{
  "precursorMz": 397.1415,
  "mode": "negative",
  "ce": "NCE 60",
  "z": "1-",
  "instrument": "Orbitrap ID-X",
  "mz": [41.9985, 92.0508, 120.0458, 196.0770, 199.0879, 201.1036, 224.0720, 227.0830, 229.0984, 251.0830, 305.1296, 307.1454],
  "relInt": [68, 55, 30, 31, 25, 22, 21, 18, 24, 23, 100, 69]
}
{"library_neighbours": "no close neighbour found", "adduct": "[M+HCOO]-", "formula": "C20H20N2O4", "smiles": "O=C(O)c1cccc(C(=O)Nc2cccc(C(=O)N3CCCCC3)c2)c1"}
